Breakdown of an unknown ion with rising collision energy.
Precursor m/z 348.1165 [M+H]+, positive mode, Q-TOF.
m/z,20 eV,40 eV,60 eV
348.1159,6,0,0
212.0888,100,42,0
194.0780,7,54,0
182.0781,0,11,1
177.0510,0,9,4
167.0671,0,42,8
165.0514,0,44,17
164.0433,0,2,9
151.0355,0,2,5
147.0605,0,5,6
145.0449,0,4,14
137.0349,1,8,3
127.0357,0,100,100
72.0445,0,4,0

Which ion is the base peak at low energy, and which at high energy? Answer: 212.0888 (C11H12F2NO+) and 127.0357 (C7H5F2+), respectively.
Fragments: 212.0888 C11H12F2NO+, 194.0780 C11H10F2N+, 182.0781 C10H10F2N+, 167.0671 C10H9F2+, 165.0514 C10H7F2+, 145.0449 C10H6F+, 127.0357 C7H5F2+
Formula: C17H15F2N3O3
Smiles: OC1CC(c2ccc(F)c(F)c2)N(Cc2nnc(-c3ccco3)o2)C1
